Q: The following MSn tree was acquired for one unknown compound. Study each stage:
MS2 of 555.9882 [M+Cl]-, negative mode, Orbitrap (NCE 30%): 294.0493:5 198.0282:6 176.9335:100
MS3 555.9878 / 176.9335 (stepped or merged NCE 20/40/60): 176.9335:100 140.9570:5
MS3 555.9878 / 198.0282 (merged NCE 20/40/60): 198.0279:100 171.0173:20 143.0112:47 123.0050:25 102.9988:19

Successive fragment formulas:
C20H16Cl3F3N3O4S-, minus C14H13ClF3N3O4 gives C6H3Cl2S-
C20H16Cl3F3N3O4S-, minus C12H13Cl3O4S gives C8H3F3N3-
FORMULA: C20H16Cl2F3N3O4S
SMILES: OCC1OC(Sc2ccc(Cl)c(Cl)c2)C(O)C(n2cc(-c3cc(F)c(F)c(F)c3)nn2)C1O
